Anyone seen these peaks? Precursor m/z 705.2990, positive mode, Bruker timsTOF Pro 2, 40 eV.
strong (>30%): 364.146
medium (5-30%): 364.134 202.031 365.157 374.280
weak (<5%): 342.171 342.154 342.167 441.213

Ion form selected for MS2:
[2M+Na]+
Formula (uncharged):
C19H23N3OS
Major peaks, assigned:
364.146 C19H23N3NaOS+, 202.031 C11H8NOS+
double_bond_equivalents:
10
Candidate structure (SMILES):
Cc1nc(-c2ccc(C(=O)N(C3CCNCC3)C3CC3)cc2)cs1
